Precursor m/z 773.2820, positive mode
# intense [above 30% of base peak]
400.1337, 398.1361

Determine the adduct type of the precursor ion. [2M+Na]+. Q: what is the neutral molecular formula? C18H22ClN5O2. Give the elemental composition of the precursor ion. C36H44Cl2N10NaO4+. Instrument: Bruker timsTOF Pro 2. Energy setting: 60 eV. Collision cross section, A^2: 262.6.
